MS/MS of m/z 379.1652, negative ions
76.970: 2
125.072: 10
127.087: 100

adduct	[M+HCOO]-
neutral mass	334.1675
candidate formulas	C16H23ClN6 (-0.8 ppm), C13H26N4O4S (-1.4 ppm), C18H26ClF3 (-1.5 ppm), C11H20F2N8O2 (-2.2 ppm), C18H23FN2O3 (-6.8 ppm); 36 CHNOPSFCl formulas within 10 ppm
formula	C13H26N4O4S
smiles	C1CC(C(N)=O)CCN1C(=O)NCCCN(CC)S(C)(=O)=O
instrument	Bruker timsTOF Pro 2
collision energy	60 eV
ccs	182.9
